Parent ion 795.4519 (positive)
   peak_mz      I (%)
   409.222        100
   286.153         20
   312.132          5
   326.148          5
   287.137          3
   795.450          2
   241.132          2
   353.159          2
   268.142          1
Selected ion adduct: [2M+Na]+. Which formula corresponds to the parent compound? C21H30N4O3. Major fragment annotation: 409.222 C21H30N4NaO3+; 286.153 C14H21N3NaO2+. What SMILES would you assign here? Cc1cc(C)c(NC(=O)CN(C)CC(=O)Nc2cc(C(C)(C)C)no2)c(C)c1. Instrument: Bruker timsTOF Pro 2. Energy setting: 20/40/60 eV combined. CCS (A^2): 274.6.
